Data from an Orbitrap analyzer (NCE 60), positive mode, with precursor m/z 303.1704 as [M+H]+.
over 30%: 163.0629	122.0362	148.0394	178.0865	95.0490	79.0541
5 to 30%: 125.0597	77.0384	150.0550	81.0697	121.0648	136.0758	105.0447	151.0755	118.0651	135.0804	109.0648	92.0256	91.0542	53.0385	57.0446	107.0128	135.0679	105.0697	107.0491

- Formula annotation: C17H22N2O3
- Main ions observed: 178.0865 C10H12NO2+; 163.0629 C9H9NO2+; 122.0362 C7H6O2+; 95.0490 C6H7O+; 79.0541 C6H7+
- functional_groups: amide; methoxy; benzene ring
- Inferred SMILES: COc1ccc(C(C)=NNC(=O)C2CC23CCC3)c(OC)c1
